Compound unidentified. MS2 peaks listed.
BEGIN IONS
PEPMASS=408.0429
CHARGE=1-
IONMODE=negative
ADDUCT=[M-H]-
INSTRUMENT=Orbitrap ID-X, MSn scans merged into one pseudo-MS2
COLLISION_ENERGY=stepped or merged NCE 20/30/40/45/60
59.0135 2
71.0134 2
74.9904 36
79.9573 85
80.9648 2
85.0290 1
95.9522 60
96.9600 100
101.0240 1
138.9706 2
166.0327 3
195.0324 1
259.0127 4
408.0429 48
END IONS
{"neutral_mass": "409.0501", "precursor_ion": "C14H18NO9S2-", "fragments": "96.9600 HO4S-, 95.9522 O4S-, 79.9573 O3S-, 74.9904 C2H3OS-", "diagnostic_ions": "96.9600 = hydrogen sulfate, 79.9573 = SO3 radical anion", "formula": "C14H19NO9S2", "rdbe": "6", "class": "Organic oxygen compounds / Organooxygen compounds", "np_class": "Amino acids and Peptides > Amino acid glycosides", "groups": "alcohol, thioether, benzene ring", "name": "Glucotropaeolin", "smiles": "O=S(=O)(O)ON=C(Cc1ccccc1)SC1OC(CO)C(O)C(O)C1O"}
